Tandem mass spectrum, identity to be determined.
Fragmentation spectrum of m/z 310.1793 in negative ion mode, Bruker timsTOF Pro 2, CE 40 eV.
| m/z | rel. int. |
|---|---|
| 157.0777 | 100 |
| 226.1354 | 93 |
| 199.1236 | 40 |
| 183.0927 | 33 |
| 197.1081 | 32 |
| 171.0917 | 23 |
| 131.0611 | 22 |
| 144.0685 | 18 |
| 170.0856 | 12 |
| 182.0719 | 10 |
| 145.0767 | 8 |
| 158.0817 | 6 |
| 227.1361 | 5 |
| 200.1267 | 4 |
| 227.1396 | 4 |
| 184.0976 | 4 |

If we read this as [M-H]-, the neutral should be 310.1793 + 1.0073 = 311.1866 Da.
23 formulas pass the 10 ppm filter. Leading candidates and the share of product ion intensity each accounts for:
C13H22FN7O -1.3 ppm, 78%
C16H21N7 +2.4 ppm, 95%
C10H23F2N7O2 -5.0 ppm, 74%
C13H25N7S -8.5 ppm, 76%
Best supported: C16H21N7, mass error +2.4 ppm, RDBE 10.
With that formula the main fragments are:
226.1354 C14H16N3-, loss of C2H4N4
199.1236 C13H15N2-, loss of C3H5N5
197.1081 C13H13N2-, loss of C3H7N5
183.0927 C12H11N2-, loss of C4H9N5
171.0917 C11H11N2-, loss of C5H9N5
170.0856 C11H10N2-, loss of C5H10N5
157.0777 C10H9N2-, loss of C6H11N5
144.0685 C9H8N2-, loss of C7H12N5
131.0611 C8H7N2-, loss of C8H13N5
These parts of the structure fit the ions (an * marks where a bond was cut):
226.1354 *CN1CCCC(c2nc3cc(C)ccc3[nH]2)C1
199.1236 *CCCC(C*)c1nc2cc(C)ccc2[nH]1
197.1081 *CCCC(C*)c1nc2cc(C)ccc2[nH]1
144.0685 *C(*)c1nc2cc(C)ccc2[nH]1
The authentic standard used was 5-methyl-2-{1-[(1-methyl-1H-1,2,3,4-tetrazol-5-yl)methyl]piperidin-3-yl}-1H-1,3-benzodiazole, C16H21N7, SMILES Cc1ccc2[nH]c(C3CCCN(Cc4nnnn4C)C3)nc2c1.
Stereochemistry: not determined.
